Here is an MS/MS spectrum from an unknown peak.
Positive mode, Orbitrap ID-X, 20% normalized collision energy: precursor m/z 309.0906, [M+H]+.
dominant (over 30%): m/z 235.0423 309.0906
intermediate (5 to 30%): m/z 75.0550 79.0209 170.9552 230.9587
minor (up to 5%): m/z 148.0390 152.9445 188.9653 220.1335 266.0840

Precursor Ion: C14H17N2O4S+
Fragments: 235.0423 C12H11O3S+, 148.0390 C8H6NO2+, 79.0209 C2H7OS+, 75.0550 C2H7N2O+
Formula: C14H16N2O4S
Smiles: O=S1(=O)CCCC23Oc4ccccc4C(NC(=O)N2C)C31
